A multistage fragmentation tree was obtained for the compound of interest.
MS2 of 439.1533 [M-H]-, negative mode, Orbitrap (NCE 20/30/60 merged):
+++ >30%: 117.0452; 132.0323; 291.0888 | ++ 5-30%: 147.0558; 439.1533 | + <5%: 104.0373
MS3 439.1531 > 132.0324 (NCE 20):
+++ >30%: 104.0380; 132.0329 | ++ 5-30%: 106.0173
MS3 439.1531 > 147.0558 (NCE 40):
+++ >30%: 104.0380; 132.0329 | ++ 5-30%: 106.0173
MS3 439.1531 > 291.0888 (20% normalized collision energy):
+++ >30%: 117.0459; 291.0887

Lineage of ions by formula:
C24H19N6O3- -(C16H12N4O2)-> C8H7N2O-
C24H19N6O3- -(C8H8N2O)-> C16H11N4O2-
Question: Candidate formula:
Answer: C24H20N6O3
Question: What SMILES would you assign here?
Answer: COc1ccn2c(C(=O)Nc3ccc(NC(=O)c4cc5ccccn5n4)cc3C)cnc2c1
